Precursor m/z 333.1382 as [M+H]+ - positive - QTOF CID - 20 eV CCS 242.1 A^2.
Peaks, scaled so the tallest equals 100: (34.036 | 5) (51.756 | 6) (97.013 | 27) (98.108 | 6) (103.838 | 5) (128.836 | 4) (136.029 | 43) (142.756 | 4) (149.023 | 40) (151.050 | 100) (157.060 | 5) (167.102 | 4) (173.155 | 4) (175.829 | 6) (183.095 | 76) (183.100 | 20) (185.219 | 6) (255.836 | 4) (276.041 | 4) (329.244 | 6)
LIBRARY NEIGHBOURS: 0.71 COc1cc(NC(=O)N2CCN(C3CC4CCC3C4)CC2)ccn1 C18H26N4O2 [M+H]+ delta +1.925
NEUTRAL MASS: 332.1307
FORMULA: C16H20N4O2S
FRAGMENTS: 183.095 C9H15N2S+, 151.050 C7H7N2O2+, 149.023 C6H3N3O2+
SMILES: c1(CN2CCN(C(=O)Nc3cccnc3OC)CC2)ccsc1
NAME: N-(2-methoxypyridin-3-yl)-4-[(thiophen-3-yl)methyl]piperazine-1-carboxamide
